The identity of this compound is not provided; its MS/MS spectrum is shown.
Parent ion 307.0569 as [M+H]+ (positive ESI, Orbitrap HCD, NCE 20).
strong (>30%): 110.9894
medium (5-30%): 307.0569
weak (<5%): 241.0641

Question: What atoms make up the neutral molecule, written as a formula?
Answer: C14H14N2O2S2
Question: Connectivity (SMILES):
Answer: O=C(c1cccs1)N1CCN(C(=O)c2cccs2)CC1
